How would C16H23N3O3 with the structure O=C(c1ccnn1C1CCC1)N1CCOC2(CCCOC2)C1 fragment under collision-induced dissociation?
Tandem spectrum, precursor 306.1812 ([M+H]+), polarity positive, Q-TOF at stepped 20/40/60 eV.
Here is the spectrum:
306.181 100 C16H24N3O3+
252.135 99 C12H18N3O3+
97.065 96 C6H9O+
95.025 44 C4H3N2O+
138.067 27 C6H8N3O+
168.077 16 C7H10N3O2+
139.051 13
79.055 8 C6H7+
94.041 7 C4H4N3+
156.077 6
149.071 5 C8H9N2O+
222.125 3 C11H16N3O2+
CCS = 170.0
